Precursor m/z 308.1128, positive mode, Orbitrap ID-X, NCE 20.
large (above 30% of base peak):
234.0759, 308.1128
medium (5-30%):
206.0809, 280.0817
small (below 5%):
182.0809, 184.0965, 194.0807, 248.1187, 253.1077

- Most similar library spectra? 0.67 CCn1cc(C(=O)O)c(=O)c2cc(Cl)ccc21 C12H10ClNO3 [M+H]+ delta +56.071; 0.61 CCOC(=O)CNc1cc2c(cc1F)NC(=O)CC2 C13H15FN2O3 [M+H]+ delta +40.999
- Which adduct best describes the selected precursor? [M+H]+
- What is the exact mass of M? 307.1056
- Formula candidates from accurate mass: C15H17NO6 (-0.2 ppm), C9H18N5O5P (+3.2 ppm), C14H12F3N5 (+3.4 ppm), C8H14F5N5O2 (-4.0 ppm); 20 CHNOPSFCl formulas within 5 ppm
- Neutral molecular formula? C15H17NO6
- Elucidated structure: CCOC(=O)c1cc(-c2c(OC)cc(OC)cc2OC)no1
